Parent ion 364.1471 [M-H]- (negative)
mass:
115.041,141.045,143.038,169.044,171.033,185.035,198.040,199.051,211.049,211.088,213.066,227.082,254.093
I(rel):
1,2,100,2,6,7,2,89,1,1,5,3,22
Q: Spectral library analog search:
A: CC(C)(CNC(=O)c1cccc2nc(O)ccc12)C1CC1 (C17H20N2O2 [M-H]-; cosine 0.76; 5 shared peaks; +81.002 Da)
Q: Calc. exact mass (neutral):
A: 365.1540
Q: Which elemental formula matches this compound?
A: C21H20FN3O2
Q: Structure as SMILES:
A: c1ccc2c(=O)[nH]cc(C(=O)N3CCNC(Cc4ccc(F)cc4)C3)c2c1
Q: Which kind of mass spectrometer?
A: Bruker timsTOF Pro 2
Q: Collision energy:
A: 60 eV
Q: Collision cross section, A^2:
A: 188.2
